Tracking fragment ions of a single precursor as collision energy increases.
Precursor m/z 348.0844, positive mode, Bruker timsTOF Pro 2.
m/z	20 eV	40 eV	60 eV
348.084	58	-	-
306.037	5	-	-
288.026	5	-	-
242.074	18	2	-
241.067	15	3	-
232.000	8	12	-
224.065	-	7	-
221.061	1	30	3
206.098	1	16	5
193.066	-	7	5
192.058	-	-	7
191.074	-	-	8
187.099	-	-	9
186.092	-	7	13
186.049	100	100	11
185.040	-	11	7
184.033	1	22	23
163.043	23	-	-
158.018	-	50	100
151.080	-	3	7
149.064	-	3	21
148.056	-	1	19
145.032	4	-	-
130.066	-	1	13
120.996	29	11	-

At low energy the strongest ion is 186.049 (C9H10ClFN+), but at high energy 158.018 (C7H6ClFN+) outgrows it.
Q: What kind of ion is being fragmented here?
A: [M+H]+
Q: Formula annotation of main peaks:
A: 242.074 C12H14ClFNO+; 232.000 C9H8ClFNOS+; 206.098 C12H13FNO+; 186.049 C9H10ClFN+; 184.033 C9H8ClFN+; 163.043 C6H11O3S+; 158.018 C7H6ClFN+; 148.056 C9H7FN+
Q: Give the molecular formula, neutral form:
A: C15H19ClFNO3S
Q: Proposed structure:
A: CC(C)S(=O)(=O)C(C)C(=O)N1CCCc2cc(Cl)cc(F)c21
